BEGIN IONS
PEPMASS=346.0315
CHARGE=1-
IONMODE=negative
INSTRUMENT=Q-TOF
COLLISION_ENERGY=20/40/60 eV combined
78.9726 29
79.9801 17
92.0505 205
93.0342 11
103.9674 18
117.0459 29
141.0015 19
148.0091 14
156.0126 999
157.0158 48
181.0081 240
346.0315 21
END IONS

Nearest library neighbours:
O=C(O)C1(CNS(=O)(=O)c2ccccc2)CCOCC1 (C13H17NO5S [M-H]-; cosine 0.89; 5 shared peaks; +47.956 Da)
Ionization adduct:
[M-H]-
What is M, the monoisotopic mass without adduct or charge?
347.0398
Formula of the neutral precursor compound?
C15H13N3O3S2
Assign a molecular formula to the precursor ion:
C15H12N3O3S2-
Rings/DBs:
11
Predicted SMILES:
NC(=O)CN(c1nc2ccccc2s1)S(=O)(=O)c1ccccc1
Name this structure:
2-[N-(1,3-benzothiazol-2-yl)benzenesulfonamido]acetamide
